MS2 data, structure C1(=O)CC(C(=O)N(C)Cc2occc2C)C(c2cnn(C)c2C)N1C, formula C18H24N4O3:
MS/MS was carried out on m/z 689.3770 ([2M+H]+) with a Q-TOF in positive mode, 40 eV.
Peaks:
big peaks	95.0514; 124.0744; 138.1057; 220.1104; 221.1332; 249.1269; 345.1922
Ion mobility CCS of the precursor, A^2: 270.6
